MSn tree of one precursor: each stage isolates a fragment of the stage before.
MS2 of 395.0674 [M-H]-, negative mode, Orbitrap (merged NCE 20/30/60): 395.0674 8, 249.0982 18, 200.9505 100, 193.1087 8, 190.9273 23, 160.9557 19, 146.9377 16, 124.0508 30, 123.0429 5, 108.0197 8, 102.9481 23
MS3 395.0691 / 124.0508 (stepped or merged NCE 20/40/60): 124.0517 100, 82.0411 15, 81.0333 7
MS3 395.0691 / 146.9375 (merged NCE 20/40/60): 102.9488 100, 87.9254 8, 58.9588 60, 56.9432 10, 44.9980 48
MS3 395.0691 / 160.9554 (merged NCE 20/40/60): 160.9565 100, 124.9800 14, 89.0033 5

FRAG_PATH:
C17H17Cl2N4O3-, minus C12H11Cl2NO2 gives C5H6N3O-
State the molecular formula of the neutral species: C17H18Cl2N4O3
Assigned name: N-(1-{1-[2-(2,4-dichlorophenoxy)acetyl]pyrrolidin-3-yl}-1H-pyrazol-4-yl)acetamide
Can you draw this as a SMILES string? CC(=O)Nc1cnn(C2CCN(C(=O)COc3ccc(Cl)cc3Cl)C2)c1
